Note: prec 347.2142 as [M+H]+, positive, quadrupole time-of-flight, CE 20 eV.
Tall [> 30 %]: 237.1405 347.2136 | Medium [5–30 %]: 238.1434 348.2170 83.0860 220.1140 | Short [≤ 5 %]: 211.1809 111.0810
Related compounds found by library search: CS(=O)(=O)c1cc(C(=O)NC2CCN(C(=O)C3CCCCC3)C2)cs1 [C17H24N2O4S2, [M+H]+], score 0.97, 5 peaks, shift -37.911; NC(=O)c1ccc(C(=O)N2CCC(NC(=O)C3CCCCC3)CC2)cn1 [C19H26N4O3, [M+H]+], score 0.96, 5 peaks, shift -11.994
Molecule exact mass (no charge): 346.2057
From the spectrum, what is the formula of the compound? C20H27FN2O2
Proposed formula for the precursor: C20H28FN2O2+
Assign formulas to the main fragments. 237.1405 C13H18FN2O+, 220.1140 C13H15FNO+, 83.0860 C6H11+
Going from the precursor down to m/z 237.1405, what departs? C7H10O
Identify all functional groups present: amide, benzene ring, piperidine, aryl fluoride
Translate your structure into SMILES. O=C(NC1CCN(C(=O)Cc2cccc(F)c2)CC1)C1CCCCC1
Proper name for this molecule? N-{1-[2-(3-fluorophenyl)acetyl]piperidin-4-yl}cyclohexanecarboxamide
